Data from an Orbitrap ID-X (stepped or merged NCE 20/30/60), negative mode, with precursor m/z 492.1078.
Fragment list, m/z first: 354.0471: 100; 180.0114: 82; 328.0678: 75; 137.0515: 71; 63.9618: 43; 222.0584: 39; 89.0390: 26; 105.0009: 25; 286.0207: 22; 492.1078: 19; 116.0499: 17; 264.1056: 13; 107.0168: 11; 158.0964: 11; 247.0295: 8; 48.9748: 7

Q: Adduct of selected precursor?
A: [M-H]-
Q: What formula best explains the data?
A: C22H24FN3O5S2
Q: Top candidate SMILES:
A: c1cccc2c(S(=O)(=O)CCC)c(S(=O)(=O)CCC)c(C(=O)NN=Cc3cccc(F)c3)n12
